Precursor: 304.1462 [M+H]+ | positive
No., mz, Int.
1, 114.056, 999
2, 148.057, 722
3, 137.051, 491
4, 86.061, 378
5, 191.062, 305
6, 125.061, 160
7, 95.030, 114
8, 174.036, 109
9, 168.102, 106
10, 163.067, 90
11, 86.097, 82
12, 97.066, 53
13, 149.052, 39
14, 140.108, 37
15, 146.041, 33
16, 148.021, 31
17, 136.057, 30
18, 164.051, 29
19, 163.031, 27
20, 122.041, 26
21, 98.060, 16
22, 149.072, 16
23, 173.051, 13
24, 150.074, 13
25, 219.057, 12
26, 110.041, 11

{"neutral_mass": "303.1383", "formula": "C16H18FN3O2", "fragments": "191.062 C10H8FN2O+, 137.051 C7H6FN2+, 86.061 C4H8NO+", "smiles": "CN(C(=O)CCc1nc(-c2ccc(F)cc2)no1)C1CCC1", "instrument": "Bruker timsTOF Pro 2", "collision_energy": "40 eV", "ccs": "173.9"}
